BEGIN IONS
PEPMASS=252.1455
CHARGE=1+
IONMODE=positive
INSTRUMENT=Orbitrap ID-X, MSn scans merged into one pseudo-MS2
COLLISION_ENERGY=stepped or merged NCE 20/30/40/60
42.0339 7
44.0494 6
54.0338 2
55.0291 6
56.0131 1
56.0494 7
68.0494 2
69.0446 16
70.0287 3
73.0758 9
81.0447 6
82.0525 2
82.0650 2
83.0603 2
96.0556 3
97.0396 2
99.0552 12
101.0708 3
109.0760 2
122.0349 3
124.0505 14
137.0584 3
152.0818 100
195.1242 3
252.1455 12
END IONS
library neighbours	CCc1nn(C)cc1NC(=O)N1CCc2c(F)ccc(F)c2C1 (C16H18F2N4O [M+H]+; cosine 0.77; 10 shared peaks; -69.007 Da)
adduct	[M+H]+
formula	C11H17N5O2
groups	lactam, urea, piperazine, pyrazole
smiles	CCc1nn(C)cc1NC(=O)N1CCNC(=O)C1
